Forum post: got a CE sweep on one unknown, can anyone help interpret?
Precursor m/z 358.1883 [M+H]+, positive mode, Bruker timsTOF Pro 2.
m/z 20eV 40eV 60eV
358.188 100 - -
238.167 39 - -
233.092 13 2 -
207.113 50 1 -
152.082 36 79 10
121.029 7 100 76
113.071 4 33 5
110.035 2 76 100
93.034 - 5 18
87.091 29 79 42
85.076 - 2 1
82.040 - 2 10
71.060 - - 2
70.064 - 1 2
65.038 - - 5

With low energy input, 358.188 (C18H24N5O3+) is the prominent product ion; with high energy input, 110.035 (C4H4N3O+) is.
FORMULA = C18H23N5O3
NAME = 4-(2-hydroxybenzoyl)-N-[1-(propan-2-yl)-1H-pyrazol-3-yl]piperazine-1-carboxamide
SMILES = CC(C)n1ccc(NC(=O)N2CCN(C(=O)c3ccccc3O)CC2)n1
